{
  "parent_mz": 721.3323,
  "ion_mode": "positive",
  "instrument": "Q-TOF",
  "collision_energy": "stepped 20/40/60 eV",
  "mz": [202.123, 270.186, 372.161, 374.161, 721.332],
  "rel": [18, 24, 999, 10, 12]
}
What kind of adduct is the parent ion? [2M+Na]+. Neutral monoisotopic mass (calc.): 349.1712. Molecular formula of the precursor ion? C38H54N2NaO6S2+. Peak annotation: 372.161 C19H27NNaO3S+. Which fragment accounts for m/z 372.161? C19H27NNaO3S+. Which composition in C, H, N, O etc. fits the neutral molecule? C19H27NO3S. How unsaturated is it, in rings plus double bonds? 7. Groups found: amide, sulfone, benzene ring, piperidine. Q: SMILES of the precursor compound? Cc1ccccc1C1CCN(C(=O)CC2(CS(C)(=O)=O)CC2)CC1.
